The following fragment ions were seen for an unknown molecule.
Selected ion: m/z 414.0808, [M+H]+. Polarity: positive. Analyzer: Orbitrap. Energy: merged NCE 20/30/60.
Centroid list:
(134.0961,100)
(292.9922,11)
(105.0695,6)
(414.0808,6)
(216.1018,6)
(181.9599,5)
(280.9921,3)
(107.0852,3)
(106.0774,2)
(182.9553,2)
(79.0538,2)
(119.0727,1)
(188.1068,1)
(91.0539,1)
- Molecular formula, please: C20H20BrN3O2
- What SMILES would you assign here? Cc1ccc(N2CC(C(=O)NN=Cc3ccc(Br)cc3)CC2=O)c(C)c1
